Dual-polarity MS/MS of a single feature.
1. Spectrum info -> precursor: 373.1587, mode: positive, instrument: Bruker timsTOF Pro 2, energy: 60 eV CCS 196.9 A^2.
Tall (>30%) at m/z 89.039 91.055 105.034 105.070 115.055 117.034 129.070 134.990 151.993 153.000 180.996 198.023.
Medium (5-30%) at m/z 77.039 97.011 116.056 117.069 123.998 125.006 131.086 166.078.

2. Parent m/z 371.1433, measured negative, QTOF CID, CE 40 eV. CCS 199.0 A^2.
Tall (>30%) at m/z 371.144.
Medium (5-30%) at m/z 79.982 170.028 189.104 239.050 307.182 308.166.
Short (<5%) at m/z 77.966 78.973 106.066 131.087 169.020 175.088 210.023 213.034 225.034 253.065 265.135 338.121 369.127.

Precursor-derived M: 372.1514 from 373.1587 as [M+H]+; 372.1506 from 371.1433 as [M-H]-.
formula	C20H24N2O3S
fragments	from the [M-H]- precursor, 213.034 C8H9N2O3S-, 170.028 C7H8NO2S-, 131.087 C10H11-, 79.982 H2NO2S-, 78.973 HNO2S-
smiles	C(=O)(c1cc(C)ccc1S(N)(=O)=O)N1CC(c2ccc(C)cc2)CC1C
